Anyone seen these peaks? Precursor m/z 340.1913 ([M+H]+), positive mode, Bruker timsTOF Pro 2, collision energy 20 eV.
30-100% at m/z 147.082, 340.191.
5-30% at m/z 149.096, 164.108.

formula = C21H25NO3
smiles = c12ccc(CCNC(=O)Cc3cccc(OCCC)c3)cc1CCO2
name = N-[2-(2,3-dihydro-1-benzofuran-5-yl)ethyl]-2-(3-propoxyphenyl)acetamide
